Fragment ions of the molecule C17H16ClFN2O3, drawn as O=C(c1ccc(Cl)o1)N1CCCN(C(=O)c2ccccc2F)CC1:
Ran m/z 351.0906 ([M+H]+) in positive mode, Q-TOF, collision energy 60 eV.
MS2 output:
strong (>30%): 123.024 [C7H4FO+] 95.029 [C6H4F+]
medium (5-30%): 75.023 [C6H3+] 128.974 [C5H2ClO2+] 74.015 [C6H2+]
weak (<5%): 72.984 [C3H2Cl+]
